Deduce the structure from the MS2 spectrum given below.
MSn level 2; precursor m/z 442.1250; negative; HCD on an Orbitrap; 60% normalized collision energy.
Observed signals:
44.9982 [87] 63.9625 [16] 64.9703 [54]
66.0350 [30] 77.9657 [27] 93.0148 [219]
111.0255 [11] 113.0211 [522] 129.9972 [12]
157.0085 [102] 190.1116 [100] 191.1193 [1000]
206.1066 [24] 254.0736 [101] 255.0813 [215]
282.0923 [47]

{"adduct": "[M+HCOO]-", "formula": "C18H21F2N3O3S", "groups": "lactam, sulfonamide, benzene ring, aryl fluoride", "smiles": "CC(C)CN1CCn2cc(S(=O)(=O)NCc3ccc(F)cc3F)cc2C1=O"}
